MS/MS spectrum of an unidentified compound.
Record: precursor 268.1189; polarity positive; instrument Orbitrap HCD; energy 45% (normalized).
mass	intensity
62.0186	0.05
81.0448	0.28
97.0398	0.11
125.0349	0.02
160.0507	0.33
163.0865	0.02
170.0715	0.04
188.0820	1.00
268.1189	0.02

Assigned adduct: [M+H]+. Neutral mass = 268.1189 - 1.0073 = 267.1116 Da.
8 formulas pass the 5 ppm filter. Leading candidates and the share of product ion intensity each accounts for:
C14H13N5O -1.4 ppm, 96%
C6H15ClFN9 -2.5 ppm, 88%
C9H13F4N5 +3.4 ppm, 17%
In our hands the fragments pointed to C14H13N5O: -1.4 ppm, RDBE 11.
Observed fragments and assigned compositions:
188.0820 C10H10N3O+, loss of C4H4N2
170.0715 C10H8N3+, loss of C4H6N2O
160.0507 C8H6N3O+, loss of C6H8N2
81.0448 C4H5N2+, loss of C10H9N3O
We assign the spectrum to N-(1-ethyl-1H-1,3-benzodiazol-2-yl)pyrazine-2-carboxamide, formula C14H13N5O, SMILES CCn1c(NC(=O)c2cnccn2)nc2ccccc21.
